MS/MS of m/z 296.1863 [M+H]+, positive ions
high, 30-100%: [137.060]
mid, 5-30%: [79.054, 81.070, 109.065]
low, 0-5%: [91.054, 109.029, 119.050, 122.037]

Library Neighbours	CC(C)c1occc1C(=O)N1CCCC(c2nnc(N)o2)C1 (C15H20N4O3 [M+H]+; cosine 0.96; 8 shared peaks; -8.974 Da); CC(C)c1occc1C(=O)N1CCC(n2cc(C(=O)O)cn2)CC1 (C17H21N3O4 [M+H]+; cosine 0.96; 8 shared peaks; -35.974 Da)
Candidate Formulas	C16H25NO4 (+2.3 ppm), C14H30FNS2 (-4.6 ppm), C16H26ClN3 (-8.5 ppm); 13 CHNOPSFCl formulas within 10 ppm
Formula	C16H25NO4
Fragments	137.060 C8H9O2+; 119.050 C8H7O+; 109.065 C7H9O+; 109.029 C6H5O2+; 91.054 C7H7+; 81.070 C6H9+; 79.054 C6H7+
Smiles	COCC1CN(C(=O)c2ccoc2C(C)C)CC(C)(C)O1
Name	6-(methoxymethyl)-2,2-dimethyl-4-[2-(propan-2-yl)furan-3-carbonyl]morpholine
Instrument	Bruker timsTOF Pro 2
Collision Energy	40 eV
Ccs	169.3
